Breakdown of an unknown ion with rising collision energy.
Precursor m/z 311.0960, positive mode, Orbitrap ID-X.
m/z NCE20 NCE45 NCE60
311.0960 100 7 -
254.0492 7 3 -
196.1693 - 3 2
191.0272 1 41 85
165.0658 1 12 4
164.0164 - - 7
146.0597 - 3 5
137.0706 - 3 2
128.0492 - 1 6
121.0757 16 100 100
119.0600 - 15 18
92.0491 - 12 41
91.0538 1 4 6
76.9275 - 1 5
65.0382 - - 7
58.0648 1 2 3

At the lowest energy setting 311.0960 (C16H15N4OS+) is the base peak; at the highest, 121.0757 (C7H9N2+) is.
Adduct:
[M+H]+
Note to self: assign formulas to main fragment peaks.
191.0272 C9H7N2OS+; 121.0757 C7H9N2+; 119.0600 C7H7N2+
What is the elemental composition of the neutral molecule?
C16H14N4OS
Output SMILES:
Cc1cccc2sc(NC(=O)c3cc4c(nn3)CCC4)nc12
